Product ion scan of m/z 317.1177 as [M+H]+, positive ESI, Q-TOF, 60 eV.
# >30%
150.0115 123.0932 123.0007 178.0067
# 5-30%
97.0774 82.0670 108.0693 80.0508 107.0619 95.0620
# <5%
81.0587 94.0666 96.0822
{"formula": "C16H17ClN4O", "smiles": "Cc1c(C(C)NC(=O)c2[nH]c3ccccc3c2Cl)cnn1C"}
